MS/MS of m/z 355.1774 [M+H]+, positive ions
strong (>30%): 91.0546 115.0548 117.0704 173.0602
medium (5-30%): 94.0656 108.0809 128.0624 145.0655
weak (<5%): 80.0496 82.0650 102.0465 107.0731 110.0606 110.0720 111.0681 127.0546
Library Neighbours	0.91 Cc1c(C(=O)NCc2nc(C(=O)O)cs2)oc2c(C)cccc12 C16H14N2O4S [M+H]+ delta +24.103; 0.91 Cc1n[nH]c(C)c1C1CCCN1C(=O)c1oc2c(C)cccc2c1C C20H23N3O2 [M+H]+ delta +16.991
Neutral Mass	354.1692
Candidate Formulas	C18H27ClN2O3 (-2.5 ppm), C19H22N4O3 (+2.6 ppm), C9H20F6N8 (-3.9 ppm), C12H27FN6OS2 (+8.3 ppm), C13H27ClN4O5 (+8.8 ppm); 50 CHNOPSFCl formulas within 10 ppm
Formula	C19H22N4O3
Fragments	173.0602 C11H9O2+, 145.0655 C10H9O+, 128.0624 C10H8+, 127.0546 C10H7+, 117.0704 C9H9+, 115.0548 C9H7+, 110.0606 C6H8NO+, 102.0465 C8H6+
Smiles	c1c(C2CN(C(=O)c3oc4c(C)cccc4c3C)CC2OC)nnn1C
Instrument	Bruker timsTOF Pro 2
Collision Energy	60 eV
Ccs	185.9
